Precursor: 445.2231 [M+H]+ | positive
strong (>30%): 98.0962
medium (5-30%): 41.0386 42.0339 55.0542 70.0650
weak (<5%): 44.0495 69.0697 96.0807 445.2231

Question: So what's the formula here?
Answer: C26H28N4O3
Question: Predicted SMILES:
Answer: COc1ccc2[nH]cc(C=C3C(=O)Nc4ccc(NC(=O)CCN5CCCCC5)cc43)c2c1
Question: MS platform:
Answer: Orbitrap ID-X, MSn scans merged into one pseudo-MS2
Question: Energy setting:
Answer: merged NCE 20/30/40/60
